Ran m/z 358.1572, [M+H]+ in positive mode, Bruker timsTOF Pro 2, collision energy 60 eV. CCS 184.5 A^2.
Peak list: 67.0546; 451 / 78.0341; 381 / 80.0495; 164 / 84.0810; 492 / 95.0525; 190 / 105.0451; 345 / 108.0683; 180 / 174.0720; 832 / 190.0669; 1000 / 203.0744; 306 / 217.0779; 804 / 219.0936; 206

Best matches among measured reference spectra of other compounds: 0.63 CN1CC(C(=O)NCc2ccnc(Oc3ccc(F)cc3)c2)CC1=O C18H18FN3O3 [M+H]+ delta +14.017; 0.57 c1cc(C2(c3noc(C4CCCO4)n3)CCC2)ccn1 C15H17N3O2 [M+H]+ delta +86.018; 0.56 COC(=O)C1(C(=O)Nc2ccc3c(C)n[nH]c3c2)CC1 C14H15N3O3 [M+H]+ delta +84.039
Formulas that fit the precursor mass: C12H26ClFN5O2P (+0.7 ppm), C11H22ClF2N7O2 (+2.1 ppm), C19H20FN3O3 (+3.0 ppm), C24H20FNO (-8.3 ppm), C12H25F2N5OS2 (+8.6 ppm); 67 CHNOPSFCl formulas within 10 ppm
Neutral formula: C19H20FN3O3
What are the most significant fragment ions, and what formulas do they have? 217.0779 C12H10FN2O+; 190.0669 C11H9FNO+; 174.0720 C11H9FN+
Count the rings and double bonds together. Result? 11
Inferred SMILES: O=C1CCCCC(C(=O)NCc2ccnc(Oc3ccc(F)cc3)c2)N1
